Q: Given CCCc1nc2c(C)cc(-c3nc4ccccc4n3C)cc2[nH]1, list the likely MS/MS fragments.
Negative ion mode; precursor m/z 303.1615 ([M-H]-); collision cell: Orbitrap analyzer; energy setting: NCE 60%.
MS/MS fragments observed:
259.0979 (100), 260.1057 (65), 273.1136 (9), 274.1213 (76), 275.1294 (5), 287.1292 (9), 288.1370 (8), 303.1606 (50)
